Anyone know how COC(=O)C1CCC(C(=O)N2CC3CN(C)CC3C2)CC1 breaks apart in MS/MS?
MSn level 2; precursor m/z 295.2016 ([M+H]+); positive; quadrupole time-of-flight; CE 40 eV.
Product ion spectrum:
No.,mass/charge,relative abundance
1,79.055,103
2,81.070,895
3,84.081,133
4,96.081,100
5,98.097,22
6,109.065,211
7,110.097,57
8,127.124,31
9,141.091,79
10,252.160,32
11,295.202,1000
